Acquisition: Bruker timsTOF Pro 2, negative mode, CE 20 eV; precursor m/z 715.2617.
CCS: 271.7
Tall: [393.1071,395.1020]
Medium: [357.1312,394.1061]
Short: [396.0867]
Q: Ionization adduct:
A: [2M-H]-
Q: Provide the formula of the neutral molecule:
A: C19H22N2O3S
Q: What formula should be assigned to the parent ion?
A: C38H43N4O6S2-
